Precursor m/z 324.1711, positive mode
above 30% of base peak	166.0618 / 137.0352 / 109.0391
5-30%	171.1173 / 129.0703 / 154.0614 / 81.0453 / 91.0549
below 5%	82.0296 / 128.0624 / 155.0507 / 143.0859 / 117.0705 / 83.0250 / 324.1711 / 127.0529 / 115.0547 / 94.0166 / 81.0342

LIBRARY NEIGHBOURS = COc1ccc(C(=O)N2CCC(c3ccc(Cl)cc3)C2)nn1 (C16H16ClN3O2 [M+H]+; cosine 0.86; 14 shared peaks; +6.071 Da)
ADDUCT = [M+H]+
NEUTRAL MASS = 323.1634
FORMULA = C19H21N3O2
FRAGMENTS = 171.1173 C13H15+, 166.0618 C7H8N3O2+, 137.0352 C6H5N2O2+, 129.0703 C10H9+, 109.0391 C5H5N2O+
SMILES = COc1ccc(C(=O)N2CC3(CCCC3)C2c2ccccc2)nn1
NAME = 2-(6-methoxypyridazine-3-carbonyl)-1-phenyl-2-azaspiro[3.4]octane
INSTRUMENT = Bruker timsTOF Pro 2
COLLISION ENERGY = 20/40/60 eV combined
CCS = 177.9
